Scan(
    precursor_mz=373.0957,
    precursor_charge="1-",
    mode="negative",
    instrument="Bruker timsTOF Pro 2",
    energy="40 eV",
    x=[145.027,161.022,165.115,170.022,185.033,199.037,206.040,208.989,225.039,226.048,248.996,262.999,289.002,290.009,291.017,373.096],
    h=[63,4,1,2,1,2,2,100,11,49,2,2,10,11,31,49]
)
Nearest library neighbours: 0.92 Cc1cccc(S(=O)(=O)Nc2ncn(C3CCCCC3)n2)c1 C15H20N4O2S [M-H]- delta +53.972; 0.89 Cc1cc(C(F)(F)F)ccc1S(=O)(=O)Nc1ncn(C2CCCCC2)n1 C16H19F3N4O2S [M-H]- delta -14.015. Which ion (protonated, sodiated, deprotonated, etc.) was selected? [M-H]-. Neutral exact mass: 374.1024. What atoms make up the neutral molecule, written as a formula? C15H17F3N4O2S. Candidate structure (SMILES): O=S(=O)(Nc1ncn(C2CCCCC2)n1)c1cccc(C(F)(F)F)c1.
